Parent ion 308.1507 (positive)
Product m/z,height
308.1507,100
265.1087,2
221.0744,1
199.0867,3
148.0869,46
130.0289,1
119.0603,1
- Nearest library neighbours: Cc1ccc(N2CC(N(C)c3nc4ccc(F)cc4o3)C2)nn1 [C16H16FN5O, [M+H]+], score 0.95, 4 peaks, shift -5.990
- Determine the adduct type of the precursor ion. [M+H]+
- State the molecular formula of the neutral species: C17H17N5O
- What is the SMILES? N(C)(C(=O)c1ccc(C#N)cc1)C1CN(c2ccc(C)nn2)C1
- MS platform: Orbitrap ID-X
- Which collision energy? NCE 20
